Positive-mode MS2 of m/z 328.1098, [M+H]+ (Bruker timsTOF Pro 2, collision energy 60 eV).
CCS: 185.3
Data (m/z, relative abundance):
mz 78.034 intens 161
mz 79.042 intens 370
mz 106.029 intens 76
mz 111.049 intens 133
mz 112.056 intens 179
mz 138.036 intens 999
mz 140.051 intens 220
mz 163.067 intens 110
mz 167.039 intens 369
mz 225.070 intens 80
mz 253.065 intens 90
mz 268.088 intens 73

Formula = C17H14FN3O3
Smiles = COc1cc(F)ccc1N(C)C(=O)c1cc(-c2cccnc2)on1
